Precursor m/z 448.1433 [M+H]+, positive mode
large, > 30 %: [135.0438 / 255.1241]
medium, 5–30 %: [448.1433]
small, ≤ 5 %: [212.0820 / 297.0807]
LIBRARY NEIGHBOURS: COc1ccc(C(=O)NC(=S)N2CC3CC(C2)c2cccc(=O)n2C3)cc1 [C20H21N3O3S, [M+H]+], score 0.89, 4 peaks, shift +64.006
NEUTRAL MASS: 447.1365
FORMULA: C23H21N5O3S
FRAGMENTS: 297.0807 C15H13N4OS+, 255.1241 C14H15N4O+, 135.0438 C8H7O2+
DIAGNOSTIC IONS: 135.0438 = methylenedioxybenzyl or methoxybenzoyl
CLASS: Organoheterocyclic compounds > Diazinanes > Piperazines
SMILES: S=C(NCc1ccc2c(c1)OCO2)N1CCN(c2ncnc3c2oc2ccccc23)CC1
NAME: Amuvatinib
INSTRUMENT: Orbitrap ID-X
COLLISION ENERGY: 20% (normalized)
